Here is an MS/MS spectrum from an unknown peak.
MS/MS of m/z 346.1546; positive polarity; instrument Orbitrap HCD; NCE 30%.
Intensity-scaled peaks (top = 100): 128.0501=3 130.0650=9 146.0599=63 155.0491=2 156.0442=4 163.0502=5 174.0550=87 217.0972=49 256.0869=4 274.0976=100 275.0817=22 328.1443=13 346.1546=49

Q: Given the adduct [M+H]+, what is the neutral mass? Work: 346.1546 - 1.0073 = 345.1473 Da.
Mass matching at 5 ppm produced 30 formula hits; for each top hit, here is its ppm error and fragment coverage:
C11H17F2N9O2 0.0 ppm, 99%
C21H19N3O2 -1.2 ppm, 99%
C12H21FN7O2P -1.5 ppm, 98%
Fragment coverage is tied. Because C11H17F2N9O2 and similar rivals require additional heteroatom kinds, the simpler C21H19N3O2 is chosen (-1.2 ppm; RDBE 14).
Fragment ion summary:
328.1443 C21H18N3O+, loss of water (H2O)
275.0817 C17H11N2O2+, loss of C4H9N
274.0976 C17H12N3O+, loss of C4H8O
256.0869 C17H10N3+, loss of C4H10O2
217.0972 C12H13N2O2+, loss of C9H7N
174.0550 C10H8NO2+, loss of C11H12N2
163.0502 C8H7N2O2+, loss of C13H13N
146.0599 C9H8NO+, loss of C12H12N2O
130.0650 C9H8N+, loss of C12H12N2O2
Pretty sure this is CCC1COC(c2ccccc2NC(=O)c2ccc3ccccc3n2)=N1 - formula checks out as C21H19N3O2.
